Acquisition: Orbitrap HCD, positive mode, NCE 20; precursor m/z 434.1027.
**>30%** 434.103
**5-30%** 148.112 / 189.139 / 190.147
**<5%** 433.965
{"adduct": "[M+H]+", "formula": "C20H23N3O2S3", "name": "1-(2,3-DIMETHYLPHENYL)-4-{[4-(4-METHYL-1,3-THIAZOL-2-YL)THIOPHEN-2-YL]SULFONYL}PIPERAZINE", "smiles": "Cc1csc(-c2csc(S(=O)(=O)N3CCN(c4cccc(C)c4C)CC3)c2)n1"}
